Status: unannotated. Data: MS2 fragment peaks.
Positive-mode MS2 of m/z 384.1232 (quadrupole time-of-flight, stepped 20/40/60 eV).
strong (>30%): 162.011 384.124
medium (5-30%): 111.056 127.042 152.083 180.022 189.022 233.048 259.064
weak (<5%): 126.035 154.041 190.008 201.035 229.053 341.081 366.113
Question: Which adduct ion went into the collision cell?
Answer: [M+H]+
Question: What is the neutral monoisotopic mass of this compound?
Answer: 383.1149
Question: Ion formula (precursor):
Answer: C19H19ClN5O2+
Question: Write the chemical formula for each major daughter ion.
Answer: 259.064 C14H12ClN2O+; 233.048 C12H10ClN2O+; 229.053 C13H10ClN2+; 189.022 C10H6ClN2+; 162.011 C9H5ClN+; 152.083 C7H10N3O+; 127.042 C9H5N+; 111.056 C5H7N2O+
Question: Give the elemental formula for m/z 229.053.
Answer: C13H10ClN2+
Question: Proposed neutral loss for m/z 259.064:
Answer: C5H7N3O
Question: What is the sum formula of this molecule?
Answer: C19H18ClN5O2
Question: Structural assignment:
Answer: COc1cc(N2CCN(C(=O)c3cc(Cl)c4ccccc4n3)CC2)ncn1
